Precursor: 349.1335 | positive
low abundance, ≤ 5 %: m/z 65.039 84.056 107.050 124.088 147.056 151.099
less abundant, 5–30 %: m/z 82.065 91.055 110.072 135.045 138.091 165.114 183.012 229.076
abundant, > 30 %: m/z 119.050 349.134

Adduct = [M+H]+
Candidate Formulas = C16H20N4O3S (+1.8 ppm), C13H18F6N2O2 (-2.9 ppm), C12H20N4O8 (-5.4 ppm), C8H25ClN8OS2 (-5.5 ppm); 88 CHNOPSFCl formulas within 10 ppm
Formula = C16H20N4O3S
Fragments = 183.012 C8H7O3S+; 165.114 C8H13N4+; 151.099 C7H11N4+; 119.050 C8H7O+; 110.072 C5H8N3+; 91.055 C7H7+; 84.056 C3H6N3+; 82.065 C5H8N+
Diagnostic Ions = 91.055 = benzyl/tropylium
Smiles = O=S(=O)(c1ccc2c(c1)CCO2)N1CCC(c2n[nH]c(C)n2)CC1
Instrument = Bruker timsTOF Pro 2
Collision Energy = stepped 20/40/60 eV
Ccs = 181.1
